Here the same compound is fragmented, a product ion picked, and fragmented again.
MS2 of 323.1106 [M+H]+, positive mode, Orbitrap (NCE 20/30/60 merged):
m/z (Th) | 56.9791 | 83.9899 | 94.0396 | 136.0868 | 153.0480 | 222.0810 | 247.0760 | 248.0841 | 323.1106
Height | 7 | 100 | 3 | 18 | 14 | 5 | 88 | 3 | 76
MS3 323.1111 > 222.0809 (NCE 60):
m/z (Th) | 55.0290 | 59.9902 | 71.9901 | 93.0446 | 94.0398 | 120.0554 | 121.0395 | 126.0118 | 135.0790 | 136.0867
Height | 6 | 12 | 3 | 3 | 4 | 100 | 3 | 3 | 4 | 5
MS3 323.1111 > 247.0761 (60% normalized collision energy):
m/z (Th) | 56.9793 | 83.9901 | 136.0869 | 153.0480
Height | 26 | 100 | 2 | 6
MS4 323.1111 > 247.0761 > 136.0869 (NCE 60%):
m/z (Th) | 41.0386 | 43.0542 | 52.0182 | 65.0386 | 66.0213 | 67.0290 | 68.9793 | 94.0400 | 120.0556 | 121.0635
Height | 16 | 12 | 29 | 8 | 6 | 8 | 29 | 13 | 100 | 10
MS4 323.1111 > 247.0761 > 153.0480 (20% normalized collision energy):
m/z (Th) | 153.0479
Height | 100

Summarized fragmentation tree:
C13H19N6S2+ -(C3H8S)-> C10H11N6S+
{"formula": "C13H18N6S2", "smiles": "CCCSCc1nnc2sc(-c3cc(C(C)C)[nH]n3)nn12"}
